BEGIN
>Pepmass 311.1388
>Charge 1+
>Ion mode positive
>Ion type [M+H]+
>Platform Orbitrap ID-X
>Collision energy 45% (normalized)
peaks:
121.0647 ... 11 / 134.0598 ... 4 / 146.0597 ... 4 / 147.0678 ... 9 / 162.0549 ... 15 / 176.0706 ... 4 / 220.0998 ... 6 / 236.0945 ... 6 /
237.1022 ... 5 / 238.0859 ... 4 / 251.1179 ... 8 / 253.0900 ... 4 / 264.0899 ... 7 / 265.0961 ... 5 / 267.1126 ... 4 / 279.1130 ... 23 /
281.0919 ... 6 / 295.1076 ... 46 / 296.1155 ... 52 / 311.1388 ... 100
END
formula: C18H18N2O3
rdbe: 11
groups: phenol; methoxy; benzene ring; pyrazole
smiles: c1cccc(-c2c(-c3ccc(OC)cc3O)n[nH]c2C)c1OC
